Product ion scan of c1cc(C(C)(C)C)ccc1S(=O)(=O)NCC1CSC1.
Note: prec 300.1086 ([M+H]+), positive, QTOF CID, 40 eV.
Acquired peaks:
| m/z | rel. int. | ion |
|---|---|---|
| 77.039 | 73 | C6H5+ |
| 79.055 | 50 | C6H7+ |
| 87.027 | 114 | C4H7S+ |
| 91.055 | 715 |  |
| 93.070 | 99 |  |
| 103.055 | 42 |  |
| 105.070 | 965 |  |
| 115.055 | 80 | C9H7+ |
| 117.070 | 100 | C9H9+ |
| 118.078 | 130 | C9H10+ |
| 131.086 | 173 | C10H11+ |
| 133.102 | 999 | C10H13+ |
| 151.112 | 48 |  |
| 166.045 | 42 | C9H10OS+ |
| 197.064 | 46 | C10H13O2S+ |
